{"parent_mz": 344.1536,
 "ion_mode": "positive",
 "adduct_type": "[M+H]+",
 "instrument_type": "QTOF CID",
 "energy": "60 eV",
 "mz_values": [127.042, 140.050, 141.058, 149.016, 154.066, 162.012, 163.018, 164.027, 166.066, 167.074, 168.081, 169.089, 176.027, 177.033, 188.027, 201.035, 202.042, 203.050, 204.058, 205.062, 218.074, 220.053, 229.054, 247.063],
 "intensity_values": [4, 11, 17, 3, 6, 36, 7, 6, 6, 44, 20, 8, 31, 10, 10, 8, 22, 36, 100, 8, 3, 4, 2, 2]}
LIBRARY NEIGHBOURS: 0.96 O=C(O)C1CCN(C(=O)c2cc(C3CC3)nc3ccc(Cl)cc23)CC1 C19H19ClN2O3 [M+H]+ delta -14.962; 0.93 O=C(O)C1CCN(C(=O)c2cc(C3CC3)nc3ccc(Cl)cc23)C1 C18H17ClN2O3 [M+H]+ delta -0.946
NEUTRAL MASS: 343.1451
FORMULA: C19H22ClN3O
PRECURSOR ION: C19H23ClN3O+
GROUPS: amide; primary amine; benzene ring; pyridine; piperidine; aryl chloride
SMILES: c1cc(Cl)cc2c(C(=O)N3CCC(N)CC3C)cc(C3CC3)nc12
